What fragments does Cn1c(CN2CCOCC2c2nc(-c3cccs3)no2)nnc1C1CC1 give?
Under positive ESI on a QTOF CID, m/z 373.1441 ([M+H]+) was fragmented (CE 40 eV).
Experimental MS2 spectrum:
(68.051,0.04)
(98.061,0.57)
(124.087,0.17)
(136.088,0.87)
(137.017,1.00)
(193.043,0.07)
(221.140,0.13)
(222.070,0.09)
CCS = 180.3
